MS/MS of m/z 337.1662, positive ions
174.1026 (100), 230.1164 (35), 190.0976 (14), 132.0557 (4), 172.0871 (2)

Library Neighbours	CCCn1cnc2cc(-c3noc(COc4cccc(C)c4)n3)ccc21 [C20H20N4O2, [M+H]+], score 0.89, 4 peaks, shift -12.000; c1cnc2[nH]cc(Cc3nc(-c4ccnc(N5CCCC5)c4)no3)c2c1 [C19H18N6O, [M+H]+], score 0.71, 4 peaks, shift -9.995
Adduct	[M+H]+
Candidate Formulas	C19H20N4O2 (+0.9 ppm), C11H21F5N4O2 (+1.4 ppm), C15H25FO7 (+1.5 ppm), C13H26Cl2N6 (-2.0 ppm), C19H28OS2 (+2.3 ppm); 23 CHNOPSFCl formulas within 5 ppm
Formula	C19H20N4O2
Groups	benzene ring; pyridine; pyrrolidine
Smiles	Cc1cccc(OCc2nc(-c3ccnc(N4CCCC4)c3)no2)c1
Name	4-{5-[(3-METHYLPHENOXY)METHYL]-1,2,4-OXADIAZOL-3-YL}-2-(PYRROLIDIN-1-YL)PYRIDINE
Instrument	Orbitrap ID-X
Collision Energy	NCE 60
